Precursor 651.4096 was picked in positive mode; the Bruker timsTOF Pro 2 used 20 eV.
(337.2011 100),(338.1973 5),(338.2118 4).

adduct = [2M+Na]+
formula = C18H26N4O
